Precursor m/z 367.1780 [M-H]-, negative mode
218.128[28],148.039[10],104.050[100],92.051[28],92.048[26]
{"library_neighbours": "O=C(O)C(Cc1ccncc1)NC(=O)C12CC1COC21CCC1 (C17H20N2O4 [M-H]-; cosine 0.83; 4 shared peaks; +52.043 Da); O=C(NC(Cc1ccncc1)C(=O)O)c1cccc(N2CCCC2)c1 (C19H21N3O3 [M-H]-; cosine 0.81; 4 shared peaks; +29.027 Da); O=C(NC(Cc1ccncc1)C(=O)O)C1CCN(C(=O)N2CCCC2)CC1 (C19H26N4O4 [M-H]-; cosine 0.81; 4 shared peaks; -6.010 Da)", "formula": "C20H24N4O3", "smiles": "O=C(NC(Cc1ccncc1)C(=O)O)c1ccc(N2CCCCCC2)nc1", "instrument": "Bruker timsTOF Pro 2", "collision_energy": "40 eV", "ccs": "216.1"}
